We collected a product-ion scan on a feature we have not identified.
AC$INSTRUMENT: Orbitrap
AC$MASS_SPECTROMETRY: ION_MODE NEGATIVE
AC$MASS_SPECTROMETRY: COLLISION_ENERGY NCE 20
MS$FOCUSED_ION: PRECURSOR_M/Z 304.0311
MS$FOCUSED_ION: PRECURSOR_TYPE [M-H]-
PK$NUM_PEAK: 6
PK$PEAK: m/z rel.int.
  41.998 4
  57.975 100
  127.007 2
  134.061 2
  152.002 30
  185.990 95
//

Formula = C14H12ClN3OS
Smiles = O=C(Cc1ccccc1)NC(=S)Nc1ccc(Cl)cn1
